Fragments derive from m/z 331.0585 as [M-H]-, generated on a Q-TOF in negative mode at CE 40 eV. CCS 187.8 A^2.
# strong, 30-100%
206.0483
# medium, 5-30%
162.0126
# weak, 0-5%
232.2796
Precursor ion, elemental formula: C13H11ClF3N4O-
Major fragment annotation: 206.0483 C10H9ClN3-
Calculated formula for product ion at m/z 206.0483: C10H9ClN3-
Write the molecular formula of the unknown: C13H12ClF3N4O
RDBE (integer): 8
Annotation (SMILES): c1(NC(=O)NCC(F)(F)F)nn(-c2ccc(Cl)cc2)cc1C
